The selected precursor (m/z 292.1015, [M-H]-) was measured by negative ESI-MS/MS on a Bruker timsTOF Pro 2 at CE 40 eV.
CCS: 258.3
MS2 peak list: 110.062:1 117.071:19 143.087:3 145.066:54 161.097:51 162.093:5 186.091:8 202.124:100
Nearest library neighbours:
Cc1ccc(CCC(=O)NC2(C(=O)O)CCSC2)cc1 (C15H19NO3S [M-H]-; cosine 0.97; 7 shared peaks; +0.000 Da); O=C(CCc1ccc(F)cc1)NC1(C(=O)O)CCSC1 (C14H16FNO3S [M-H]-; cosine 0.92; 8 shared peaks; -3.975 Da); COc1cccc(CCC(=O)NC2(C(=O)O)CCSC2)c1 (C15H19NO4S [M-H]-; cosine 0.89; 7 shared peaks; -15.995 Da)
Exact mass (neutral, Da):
293.1086
Elemental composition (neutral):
C15H19NO3S
How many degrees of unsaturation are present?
7
Deduced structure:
Cc1cccc(CCC(=O)NC2(C(=O)O)CCSC2)c1
What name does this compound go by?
3-[3-(3-methylphenyl)propanamido]thiolane-3-carboxylic acid
